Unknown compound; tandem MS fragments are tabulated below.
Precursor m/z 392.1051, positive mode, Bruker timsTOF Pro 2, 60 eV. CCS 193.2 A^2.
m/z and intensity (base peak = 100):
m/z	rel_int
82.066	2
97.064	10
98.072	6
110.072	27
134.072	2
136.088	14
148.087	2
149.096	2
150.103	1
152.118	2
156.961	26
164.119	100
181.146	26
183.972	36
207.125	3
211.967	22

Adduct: [M+H]+
State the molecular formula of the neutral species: C18H19Cl2N5O
Please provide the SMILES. Cn1cnnc1CC1CCN(C(=O)c2[nH]c3ccc(Cl)cc3c2Cl)CC1
